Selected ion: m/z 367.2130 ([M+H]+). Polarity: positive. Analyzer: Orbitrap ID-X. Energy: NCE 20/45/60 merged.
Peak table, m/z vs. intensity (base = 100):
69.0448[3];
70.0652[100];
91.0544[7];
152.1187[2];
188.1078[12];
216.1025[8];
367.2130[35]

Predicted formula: C21H26N4O2. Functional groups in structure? amide; benzene ring; piperidine; pyrrolidine; imidazole. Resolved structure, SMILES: O=C(C1CCCN1C(=O)Cc1ccccc1)N1CCC(n2ccnc2)CC1.
